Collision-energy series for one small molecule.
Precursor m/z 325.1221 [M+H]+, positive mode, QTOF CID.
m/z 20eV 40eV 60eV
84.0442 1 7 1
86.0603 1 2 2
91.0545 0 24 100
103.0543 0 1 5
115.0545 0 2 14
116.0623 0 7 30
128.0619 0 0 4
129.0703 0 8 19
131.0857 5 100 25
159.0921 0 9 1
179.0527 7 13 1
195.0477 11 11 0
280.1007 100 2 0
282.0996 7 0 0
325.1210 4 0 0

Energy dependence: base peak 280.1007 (C14H18NO3S+) at low CE -> 91.0545 (C7H7+) at high CE.
Q: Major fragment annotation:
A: 280.1007 C14H18NO3S+; 195.0477 C10H11O2S+; 179.0527 C10H11OS+; 131.0857 C10H11+; 129.0703 C10H9+; 116.0623 C9H8+; 115.0545 C9H7+; 91.0545 C7H7+
Q: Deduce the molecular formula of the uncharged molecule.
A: C15H20N2O4S
Q: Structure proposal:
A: N1(S(=O)(=O)c2ccc3c(c2)CCCC3)CCOCC1C(N)=O
